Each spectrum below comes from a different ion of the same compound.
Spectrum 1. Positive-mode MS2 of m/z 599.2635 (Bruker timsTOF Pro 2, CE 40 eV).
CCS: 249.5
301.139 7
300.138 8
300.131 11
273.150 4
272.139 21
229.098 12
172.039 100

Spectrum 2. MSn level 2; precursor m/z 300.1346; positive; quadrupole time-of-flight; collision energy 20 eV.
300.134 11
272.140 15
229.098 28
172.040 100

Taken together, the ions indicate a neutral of 299.1281 from 599.2635 as [2M+H]+; 299.1273 from 300.1346 as [M+H]+.
1. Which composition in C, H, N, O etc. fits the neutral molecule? C16H17N3O3
2. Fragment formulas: from the [2M+H]+ precursor, 272.139 C15H18N3O2+, 229.098 C13H13N2O2+, 172.039 C10H6NO2+
3. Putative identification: 3-methyl-4-[4-(1,3-oxazol-5-yl)benzoyl]-1,4-diazepan-2-one
4. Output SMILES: CC1C(=O)NCCCN1C(=O)c1ccc(-c2cnco2)cc1
